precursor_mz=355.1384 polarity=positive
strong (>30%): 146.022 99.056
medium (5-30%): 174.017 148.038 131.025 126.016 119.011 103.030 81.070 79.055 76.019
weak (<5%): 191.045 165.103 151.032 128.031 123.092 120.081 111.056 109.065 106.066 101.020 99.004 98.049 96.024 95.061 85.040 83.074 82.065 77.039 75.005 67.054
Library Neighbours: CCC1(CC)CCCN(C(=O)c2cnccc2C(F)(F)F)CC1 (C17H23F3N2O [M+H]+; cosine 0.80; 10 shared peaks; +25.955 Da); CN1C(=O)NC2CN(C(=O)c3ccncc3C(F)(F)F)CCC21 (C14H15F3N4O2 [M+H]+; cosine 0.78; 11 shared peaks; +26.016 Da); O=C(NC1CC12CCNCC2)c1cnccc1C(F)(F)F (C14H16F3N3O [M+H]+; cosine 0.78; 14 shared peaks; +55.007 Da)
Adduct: [M+H]+
Neutral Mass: 354.1304
Formula: C16H17F3N4O2
Smiles: Cc1nnc(CC2CCC(NC(=O)c3ccncc3C(F)(F)F)C2)o1
Instrument: Bruker timsTOF Pro 2
Collision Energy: 60 eV
Ccs: 174.3
